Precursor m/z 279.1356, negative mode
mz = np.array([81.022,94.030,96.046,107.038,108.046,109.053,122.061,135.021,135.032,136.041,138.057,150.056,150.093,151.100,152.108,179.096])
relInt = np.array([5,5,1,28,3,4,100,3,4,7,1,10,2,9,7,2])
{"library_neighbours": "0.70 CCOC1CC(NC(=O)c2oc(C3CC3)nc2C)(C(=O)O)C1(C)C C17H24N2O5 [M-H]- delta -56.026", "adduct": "[M-H]-", "formula": "C14H20N2O4", "fragments": "150.056 C8H8NO2-; 136.041 C7H6NO2-; 135.032 C7H5NO2-; 122.061 C7H8NO-; 109.053 C6H7NO-; 107.038 C6H5NO-; 94.030 C5H4NO-; 81.022 C4H3NO-", "smiles": "CCC(CC)c1cc(C(=O)N(CC(=O)O)C2CC2)on1", "name": "2-{N-cyclopropyl-1-[3-(pentan-3-yl)-1,2-oxazol-5-yl]formamido}acetic acid", "instrument": "Bruker timsTOF Pro 2", "collision_energy": "40 eV", "ccs": "169.4"}
